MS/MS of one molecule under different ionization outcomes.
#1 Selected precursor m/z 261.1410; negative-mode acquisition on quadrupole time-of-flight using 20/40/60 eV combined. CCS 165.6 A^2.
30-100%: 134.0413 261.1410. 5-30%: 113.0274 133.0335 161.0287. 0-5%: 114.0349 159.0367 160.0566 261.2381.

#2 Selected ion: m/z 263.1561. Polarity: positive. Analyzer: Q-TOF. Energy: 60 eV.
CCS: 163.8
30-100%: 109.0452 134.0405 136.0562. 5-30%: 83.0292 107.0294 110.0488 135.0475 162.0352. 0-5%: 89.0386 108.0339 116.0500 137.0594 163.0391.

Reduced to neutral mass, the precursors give 262.1483 from 261.1410 as [M-H]-, 262.1488 from 263.1561 as [M+H]+.
Question: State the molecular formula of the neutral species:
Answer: C15H19FN2O
Question: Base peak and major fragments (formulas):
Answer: from the [M+H]+ precursor, 162.0352 C9H5FNO+, 136.0562 C8H7FN+, 134.0405 C8H5FN+, 116.0500 C8H6N+, 109.0452 C7H6F+
Question: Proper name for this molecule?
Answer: N-(3,3-dimethylbutan-2-yl)-6-fluoro-1H-indole-3-carboxamide
Question: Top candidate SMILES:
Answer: CC(NC(=O)c1c[nH]c2cc(F)ccc12)C(C)(C)C
